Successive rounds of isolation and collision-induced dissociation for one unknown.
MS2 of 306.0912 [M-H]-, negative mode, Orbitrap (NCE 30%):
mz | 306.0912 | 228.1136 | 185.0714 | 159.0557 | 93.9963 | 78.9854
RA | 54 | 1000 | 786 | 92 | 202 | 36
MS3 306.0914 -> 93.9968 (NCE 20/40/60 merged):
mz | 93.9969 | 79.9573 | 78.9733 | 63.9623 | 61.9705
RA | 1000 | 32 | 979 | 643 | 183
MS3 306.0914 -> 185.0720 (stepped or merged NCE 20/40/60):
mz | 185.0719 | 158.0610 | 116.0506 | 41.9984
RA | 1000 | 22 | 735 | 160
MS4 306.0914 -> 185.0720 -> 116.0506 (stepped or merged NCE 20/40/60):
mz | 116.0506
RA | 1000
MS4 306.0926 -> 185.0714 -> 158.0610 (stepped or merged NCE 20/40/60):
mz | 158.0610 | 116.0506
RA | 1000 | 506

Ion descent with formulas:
C14H16N3O3S- -(C13H12N2O)-> CH4NO2S-
C14H16N3O3S- -(C3H7NO2S)-> C11H9N2O- -(C3H3NO)-> C8H6N-
C14H16N3O3S- -(C3H7NO2S)-> C11H9N2O- -(CHN)-> C10H8NO-
1. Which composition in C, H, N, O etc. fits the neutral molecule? C14H17N3O3S
2. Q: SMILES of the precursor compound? CS(=O)(=O)N1CCN(C(=O)c2cccc3cc[nH]c23)CC1
